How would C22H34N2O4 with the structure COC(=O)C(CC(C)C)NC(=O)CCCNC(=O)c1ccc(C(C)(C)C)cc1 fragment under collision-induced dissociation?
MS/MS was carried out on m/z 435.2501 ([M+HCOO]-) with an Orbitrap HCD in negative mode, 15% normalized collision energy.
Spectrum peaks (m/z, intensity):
+++ (30-100%): m/z 44.9976 [CHO2-]; 357.2158; 389.2422
